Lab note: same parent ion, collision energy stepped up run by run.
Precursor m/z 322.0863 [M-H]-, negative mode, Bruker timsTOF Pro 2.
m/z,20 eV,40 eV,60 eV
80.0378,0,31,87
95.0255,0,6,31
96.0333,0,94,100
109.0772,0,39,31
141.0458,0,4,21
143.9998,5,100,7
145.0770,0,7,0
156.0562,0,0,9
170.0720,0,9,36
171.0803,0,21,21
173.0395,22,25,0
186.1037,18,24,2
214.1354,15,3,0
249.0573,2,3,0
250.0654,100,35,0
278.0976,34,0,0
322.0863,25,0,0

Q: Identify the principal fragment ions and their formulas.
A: 278.0976 C13H16N3O2S-, 250.0654 C11H12N3O2S-, 143.9998 C4H4N2O2S-, 109.0772 C6H9N2-, 80.0378 C4H4N2-
Q: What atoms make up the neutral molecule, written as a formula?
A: C14H17N3O4S
Q: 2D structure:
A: CCn1cc(S(=O)(=O)N(C)c2ccccc2C(=O)O)nc1C
